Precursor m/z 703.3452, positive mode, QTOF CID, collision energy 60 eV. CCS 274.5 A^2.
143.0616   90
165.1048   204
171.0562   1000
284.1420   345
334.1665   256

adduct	[2M+H]+
formula	C19H21N5O2
smiles	O=C(NC1CC(Cn2cccn2)CC1O)c1cccc(-c2ccn[nH]2)c1
name	rac-N-[(1R,2R)-2-hydroxy-4-[(1H-pyrazol-1-yl)methyl]cyclopentyl]-3-(1H-pyrazol-3-yl)benzamide
